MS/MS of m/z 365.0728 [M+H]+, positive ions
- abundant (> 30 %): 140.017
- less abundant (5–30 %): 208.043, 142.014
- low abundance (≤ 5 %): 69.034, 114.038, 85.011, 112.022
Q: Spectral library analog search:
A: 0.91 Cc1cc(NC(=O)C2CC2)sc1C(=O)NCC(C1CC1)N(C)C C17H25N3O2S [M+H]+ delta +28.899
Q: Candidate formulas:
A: C14H18ClFN2O4S (-1.3 ppm), C17H17ClN2O3S (+1.9 ppm), C11H13FN4O9 (-3.1 ppm), C16H22Cl2O3S (-3.2 ppm), C14H13ClN6O4 (-8.7 ppm); 154 CHNOPSFCl formulas within 10 ppm
Q: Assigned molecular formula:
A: C17H17ClN2O3S
Q: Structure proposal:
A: COc1ccc(Cl)cc1NC(=O)c1sc(NC(=O)C2CC2)cc1C
Q: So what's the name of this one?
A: N-(5-chloro-2-methoxyphenyl)-5-cyclopropaneamido-3-methylthiophene-2-carboxamide
Q: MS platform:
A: Bruker timsTOF Pro 2
Q: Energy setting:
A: 40 eV
Q: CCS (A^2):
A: 188.4
